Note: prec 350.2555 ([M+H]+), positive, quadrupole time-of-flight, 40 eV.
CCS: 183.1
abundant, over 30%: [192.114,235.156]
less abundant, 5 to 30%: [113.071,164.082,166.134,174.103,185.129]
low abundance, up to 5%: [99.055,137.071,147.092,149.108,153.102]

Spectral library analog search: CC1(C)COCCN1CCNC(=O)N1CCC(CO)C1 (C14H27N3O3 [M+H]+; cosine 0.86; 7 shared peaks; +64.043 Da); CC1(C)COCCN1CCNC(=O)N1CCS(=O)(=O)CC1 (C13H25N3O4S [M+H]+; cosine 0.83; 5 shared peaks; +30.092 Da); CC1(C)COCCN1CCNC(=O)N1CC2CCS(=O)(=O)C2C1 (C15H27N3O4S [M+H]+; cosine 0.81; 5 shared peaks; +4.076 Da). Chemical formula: C18H31N5O2. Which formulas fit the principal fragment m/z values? 235.156 C12H19N4O+, 192.114 C10H14N3O+, 185.129 C9H17N2O2+, 166.134 C9H16N3+, 113.071 C5H9N2O+. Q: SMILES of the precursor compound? Cn1cncc1C1CCN(C(=O)NCCN2CCOCC2(C)C)CC1.
